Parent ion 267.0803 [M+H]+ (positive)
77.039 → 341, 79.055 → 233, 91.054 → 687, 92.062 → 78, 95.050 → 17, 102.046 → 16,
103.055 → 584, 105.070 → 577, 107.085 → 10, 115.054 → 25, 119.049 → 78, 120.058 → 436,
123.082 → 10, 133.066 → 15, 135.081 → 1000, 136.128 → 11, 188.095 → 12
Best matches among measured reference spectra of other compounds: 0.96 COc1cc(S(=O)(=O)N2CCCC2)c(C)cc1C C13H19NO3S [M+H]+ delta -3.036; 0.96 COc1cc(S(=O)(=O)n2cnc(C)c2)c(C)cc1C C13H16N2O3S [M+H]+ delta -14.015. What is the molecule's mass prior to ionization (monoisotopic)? 266.0725. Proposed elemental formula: C12H14N2O3S. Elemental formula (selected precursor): C12H15N2O3S+. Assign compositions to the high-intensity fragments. 135.081 C9H11O+, 103.055 C8H7+, 91.054 C7H7+. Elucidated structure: COc1cc(S(=O)(=O)n2cccn2)c(C)cc1C. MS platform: Bruker timsTOF Pro 2. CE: 40 eV. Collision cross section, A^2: 156.2.
